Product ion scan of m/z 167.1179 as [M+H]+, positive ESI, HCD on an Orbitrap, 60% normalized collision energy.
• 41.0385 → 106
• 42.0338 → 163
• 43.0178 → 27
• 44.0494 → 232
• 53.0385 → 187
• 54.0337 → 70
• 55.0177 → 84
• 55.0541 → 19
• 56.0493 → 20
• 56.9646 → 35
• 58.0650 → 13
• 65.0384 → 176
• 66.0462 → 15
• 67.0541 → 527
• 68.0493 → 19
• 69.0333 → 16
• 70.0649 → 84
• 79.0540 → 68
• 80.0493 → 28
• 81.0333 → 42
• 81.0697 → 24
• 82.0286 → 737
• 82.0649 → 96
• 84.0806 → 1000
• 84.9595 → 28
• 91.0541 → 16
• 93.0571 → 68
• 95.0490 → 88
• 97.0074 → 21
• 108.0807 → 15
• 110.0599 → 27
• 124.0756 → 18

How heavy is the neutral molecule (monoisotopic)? 166.1106
Candidate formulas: C9H14N2O (+0.1 ppm)
Which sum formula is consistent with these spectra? C9H14N2O
What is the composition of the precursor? C9H15N2O+
Identify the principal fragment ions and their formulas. 84.0806 C5H10N+, 82.0286 C4H4NO+, 67.0541 C5H7+, 53.0385 C4H5+, 44.0494 C2H6N+
Sum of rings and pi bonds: 4
State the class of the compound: Organic nitrogen compounds > Organonitrogen compounds > Amines
Structure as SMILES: n1oc(C2CCCN2C)cc1C
